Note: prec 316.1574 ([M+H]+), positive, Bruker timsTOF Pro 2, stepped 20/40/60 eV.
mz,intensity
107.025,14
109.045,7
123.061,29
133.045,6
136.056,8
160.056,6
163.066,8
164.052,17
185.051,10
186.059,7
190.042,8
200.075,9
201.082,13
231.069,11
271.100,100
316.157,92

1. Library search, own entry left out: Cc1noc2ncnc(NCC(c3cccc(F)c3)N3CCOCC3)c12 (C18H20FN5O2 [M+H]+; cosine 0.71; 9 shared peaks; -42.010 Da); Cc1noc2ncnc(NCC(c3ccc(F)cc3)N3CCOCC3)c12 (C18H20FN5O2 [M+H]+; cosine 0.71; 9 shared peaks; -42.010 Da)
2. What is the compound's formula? C16H18FN5O
3. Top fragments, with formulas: 271.100 C14H12FN4O+; 163.066 C9H8FN2+; 136.056 C8H7FN+; 123.061 C8H8F+; 109.045 C7H6F+
4. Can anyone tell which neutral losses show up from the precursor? C2H7N (dimethylamine or ethylamine) to 271.100
5. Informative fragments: 109.045 = fluorobenzyl
6. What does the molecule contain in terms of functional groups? tertiary amine, benzene ring, pyrimidine, aryl fluoride
7. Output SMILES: n1oc2ncnc(NCc3ccc(F)c(CN(C)C)c3)c2c1C
